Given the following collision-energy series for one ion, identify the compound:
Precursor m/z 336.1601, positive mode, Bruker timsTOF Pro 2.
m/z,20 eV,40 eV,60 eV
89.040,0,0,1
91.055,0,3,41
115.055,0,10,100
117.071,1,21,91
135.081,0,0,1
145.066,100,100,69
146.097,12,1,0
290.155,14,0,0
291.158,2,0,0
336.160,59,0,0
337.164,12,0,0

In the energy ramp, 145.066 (C10H9O+) starts as the base peak and 115.055 (C9H7+) ends as it.
1. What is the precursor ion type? [M+H]+
2. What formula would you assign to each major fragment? 290.155 C20H20NO+, 146.097 C10H12N+, 145.066 C10H9O+, 117.071 C9H9+, 115.055 C9H7+, 91.055 C7H7+
3. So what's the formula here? C21H21NO3
4. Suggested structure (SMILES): O=C(c1ccc2c(c1)CCC2)N1CCC(C(=O)O)(c2ccccc2)C1
